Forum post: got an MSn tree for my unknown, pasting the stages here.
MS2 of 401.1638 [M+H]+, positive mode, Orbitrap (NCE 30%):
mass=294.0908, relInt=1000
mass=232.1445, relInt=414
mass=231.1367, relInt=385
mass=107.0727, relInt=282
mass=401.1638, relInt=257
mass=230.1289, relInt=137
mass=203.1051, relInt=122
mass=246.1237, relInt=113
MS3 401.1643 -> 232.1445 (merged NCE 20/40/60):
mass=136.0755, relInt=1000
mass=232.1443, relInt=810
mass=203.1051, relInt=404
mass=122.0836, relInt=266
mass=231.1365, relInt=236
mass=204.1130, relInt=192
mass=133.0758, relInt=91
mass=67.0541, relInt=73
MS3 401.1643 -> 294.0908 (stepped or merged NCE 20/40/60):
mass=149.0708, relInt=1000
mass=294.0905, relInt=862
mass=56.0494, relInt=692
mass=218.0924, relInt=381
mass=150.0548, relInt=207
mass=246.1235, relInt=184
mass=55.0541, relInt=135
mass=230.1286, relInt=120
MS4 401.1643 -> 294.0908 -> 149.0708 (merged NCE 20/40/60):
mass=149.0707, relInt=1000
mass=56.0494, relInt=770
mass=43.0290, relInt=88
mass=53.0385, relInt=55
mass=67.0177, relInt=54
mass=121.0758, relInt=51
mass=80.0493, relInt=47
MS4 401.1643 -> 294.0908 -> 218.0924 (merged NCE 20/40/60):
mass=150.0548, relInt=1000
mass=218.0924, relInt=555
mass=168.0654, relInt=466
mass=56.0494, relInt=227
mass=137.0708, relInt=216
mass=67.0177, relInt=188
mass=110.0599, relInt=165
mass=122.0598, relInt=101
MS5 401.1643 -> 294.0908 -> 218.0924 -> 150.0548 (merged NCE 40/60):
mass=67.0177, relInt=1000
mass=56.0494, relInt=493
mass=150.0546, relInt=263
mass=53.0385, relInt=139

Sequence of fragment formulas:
C20H25N4O3S+ -(C7H7NO2S)-> C13H18N3O+
C20H25N4O3S+ -(C7H9N)-> C13H16N3O3S+
{"formula": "C20H24N4O3S", "smiles": "C1CCC1c1noc(-c2c(S(=O)(=O)Nc3ccc(C)cc3)c(C)n(C)c2C)n1"}
